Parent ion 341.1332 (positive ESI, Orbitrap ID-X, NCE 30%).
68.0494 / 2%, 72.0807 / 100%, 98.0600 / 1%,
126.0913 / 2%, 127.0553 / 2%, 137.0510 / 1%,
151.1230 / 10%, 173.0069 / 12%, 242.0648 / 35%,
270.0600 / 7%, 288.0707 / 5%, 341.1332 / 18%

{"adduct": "[M+H]+", "formula": "C16H21FN2O3S", "precursor_ion": "C16H22FN2O3S+", "fragments": "270.0600 C12H13FNO3S+, 242.0648 C11H13FNO2S+, 173.0069 C7H6FO2S+, 151.1230 C9H15N2+, 72.0807 C4H10N+", "groups": "amide; sulfonamide; benzene ring; pyrrolidine; aryl fluoride", "smiles": "Cc1cc(F)cc(S(=O)(=O)N2CCC(C(=O)N3CCCC3)C2)c1"}
